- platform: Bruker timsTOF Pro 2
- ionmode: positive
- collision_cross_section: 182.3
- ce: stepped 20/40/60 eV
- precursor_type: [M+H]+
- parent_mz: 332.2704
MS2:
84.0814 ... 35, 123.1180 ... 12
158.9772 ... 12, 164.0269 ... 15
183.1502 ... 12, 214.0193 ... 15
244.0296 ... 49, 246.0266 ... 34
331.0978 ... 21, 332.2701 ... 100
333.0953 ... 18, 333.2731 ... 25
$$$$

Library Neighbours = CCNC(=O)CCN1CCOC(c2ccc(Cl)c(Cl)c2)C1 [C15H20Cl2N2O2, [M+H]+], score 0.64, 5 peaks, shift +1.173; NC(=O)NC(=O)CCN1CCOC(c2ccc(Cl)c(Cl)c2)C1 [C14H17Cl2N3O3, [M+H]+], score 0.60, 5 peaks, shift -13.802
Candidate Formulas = C17H34FN3O2 (-1.2 ppm), C20H33N3O (+2.3 ppm), C13H30FN9 (+7.0 ppm), C17H37N3OS (-7.9 ppm); 6 CHNOPSFCl formulas within 10 ppm
Formula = C20H33N3O
Diagnostic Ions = 84.0814 = tetrahydropyridinium (piperidine type)
Groups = secondary amine; urea; benzene ring; piperidine
Name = 3-(4-phenylbutan-2-yl)-1-(2,2,6,6-tetramethylpiperidin-4-yl)urea
Smiles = CC(CCc1ccccc1)NC(=O)NC1CC(C)(C)NC(C)(C)C1
